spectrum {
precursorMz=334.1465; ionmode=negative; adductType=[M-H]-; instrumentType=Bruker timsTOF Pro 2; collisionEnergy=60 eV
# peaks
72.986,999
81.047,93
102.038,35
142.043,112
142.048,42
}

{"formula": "C14H21N7OS", "smiles": "CCCc1nnc(NC(=O)NCc2nnc3n2CCCCC3)s1"}
